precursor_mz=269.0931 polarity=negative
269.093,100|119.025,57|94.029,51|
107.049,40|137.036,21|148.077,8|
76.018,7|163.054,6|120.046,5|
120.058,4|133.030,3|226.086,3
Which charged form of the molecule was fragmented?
[M-H]-
State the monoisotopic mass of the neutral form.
270.1004
Best-fit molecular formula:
C15H14N2O3
Detected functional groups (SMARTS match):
amide, benzene ring, pyridine
Structure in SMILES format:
O=C(NC1COc2ccccc2C1)c1ccc(O)nc1
MS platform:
Bruker timsTOF Pro 2
Which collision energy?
stepped 20/40/60 eV
CCS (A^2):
185.0
